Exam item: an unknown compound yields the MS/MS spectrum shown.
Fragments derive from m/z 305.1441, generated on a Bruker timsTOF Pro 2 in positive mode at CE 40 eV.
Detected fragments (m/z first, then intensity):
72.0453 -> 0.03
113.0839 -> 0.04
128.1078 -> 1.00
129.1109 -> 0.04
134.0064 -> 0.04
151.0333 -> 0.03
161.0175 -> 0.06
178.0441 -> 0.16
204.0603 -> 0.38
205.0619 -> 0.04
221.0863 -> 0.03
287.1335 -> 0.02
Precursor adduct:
[M+H]+
So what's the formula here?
C15H20N4OS
functional_groups:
amide; aniline nitrogen; thiophene
Structure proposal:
CC(C)(C)C(=O)NCCNc1cncc(-c2cccs2)n1
